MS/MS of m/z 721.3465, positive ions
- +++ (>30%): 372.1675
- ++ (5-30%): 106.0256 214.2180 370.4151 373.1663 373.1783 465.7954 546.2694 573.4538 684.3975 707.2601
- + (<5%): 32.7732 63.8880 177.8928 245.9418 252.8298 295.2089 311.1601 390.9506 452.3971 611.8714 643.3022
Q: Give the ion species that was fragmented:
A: [2M+Na]+
Q: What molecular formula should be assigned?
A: C21H23N3O2
Q: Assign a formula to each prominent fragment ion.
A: 372.1675 C21H23N3NaO2+, 106.0256 C4H5NNaO+
Q: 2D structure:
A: O=C1CCC(C(=O)N2CCCN(Cc3ccccc3)c3ccccc32)N1
Q: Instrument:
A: Bruker timsTOF Pro 2
Q: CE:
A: 60 eV
Q: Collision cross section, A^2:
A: 267.6
